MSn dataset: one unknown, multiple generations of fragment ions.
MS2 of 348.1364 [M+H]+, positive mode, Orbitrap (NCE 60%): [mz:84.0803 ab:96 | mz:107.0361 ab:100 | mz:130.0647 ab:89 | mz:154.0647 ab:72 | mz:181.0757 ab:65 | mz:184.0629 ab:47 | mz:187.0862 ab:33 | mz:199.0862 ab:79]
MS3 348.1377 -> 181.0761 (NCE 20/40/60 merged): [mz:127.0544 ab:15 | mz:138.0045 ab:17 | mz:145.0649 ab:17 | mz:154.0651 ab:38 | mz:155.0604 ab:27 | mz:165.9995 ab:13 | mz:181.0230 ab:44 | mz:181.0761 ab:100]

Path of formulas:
C17H22N3O3S+ -(C5H13NO3S)-> C12H9N2+
Formula: C17H21N3O3S
Smiles: O=S(=O)(c1cc(C(=O)Nc2ccccc2)n(C)c1)N1CCCCC1
Name: 1-METHYL-N-PHENYL-4-(PIPERIDINE-1-SULFONYL)-1H-PYRROLE-2-CARBOXAMIDE
